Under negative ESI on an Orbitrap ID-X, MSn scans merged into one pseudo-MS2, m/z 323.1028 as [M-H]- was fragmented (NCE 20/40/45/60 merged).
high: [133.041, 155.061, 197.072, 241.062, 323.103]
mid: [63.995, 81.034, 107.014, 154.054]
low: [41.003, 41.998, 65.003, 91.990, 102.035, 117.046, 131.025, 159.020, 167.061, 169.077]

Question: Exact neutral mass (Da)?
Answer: 324.1110
Question: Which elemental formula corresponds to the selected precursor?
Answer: C18H15N2O4-
Question: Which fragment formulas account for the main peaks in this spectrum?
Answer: 241.062 C13H9N2O3-; 197.072 C12H9N2O-; 155.061 C10H7N2-; 154.054 C10H6N2-; 133.041 C7H5N2O-; 107.014 C6H3O2-; 81.034 C5H5O-; 63.995 C4O-
Question: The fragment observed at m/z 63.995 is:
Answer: C4O-
Question: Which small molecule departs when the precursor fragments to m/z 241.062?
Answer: C5H6O
Question: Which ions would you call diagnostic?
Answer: 41.998 = cyanate
Question: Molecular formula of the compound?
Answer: C18H16N2O4
Question: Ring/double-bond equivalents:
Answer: 12
Question: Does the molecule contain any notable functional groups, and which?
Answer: amide; benzene ring; furan
Question: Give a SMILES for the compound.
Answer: Cc1ccc(C(=O)Nc2ccccc2NC(=O)c2ccc(C)o2)o1
